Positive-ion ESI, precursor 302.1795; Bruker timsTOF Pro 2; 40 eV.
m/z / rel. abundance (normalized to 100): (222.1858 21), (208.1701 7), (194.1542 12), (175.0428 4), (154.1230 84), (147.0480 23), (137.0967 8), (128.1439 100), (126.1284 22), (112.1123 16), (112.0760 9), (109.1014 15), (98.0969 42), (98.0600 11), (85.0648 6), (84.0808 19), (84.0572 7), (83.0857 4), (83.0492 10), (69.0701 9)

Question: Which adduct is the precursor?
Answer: [M+H]+
Question: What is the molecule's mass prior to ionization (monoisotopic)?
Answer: 301.1712
Question: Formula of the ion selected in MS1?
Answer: C15H28NO3S+
Question: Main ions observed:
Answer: 154.1230 C9H16NO+, 128.1439 C8H18N+, 98.0969 C6H12N+
Question: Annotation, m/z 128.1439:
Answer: C8H18N+
Question: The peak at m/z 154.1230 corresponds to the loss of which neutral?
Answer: C6H12O2S
Question: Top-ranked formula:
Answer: C15H27NO3S
Question: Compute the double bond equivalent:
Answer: 3
Question: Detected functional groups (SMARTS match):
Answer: amide
Question: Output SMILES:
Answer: CCC1CCCN(C(=O)CC2(CS(C)(=O)=O)CC2)CC1
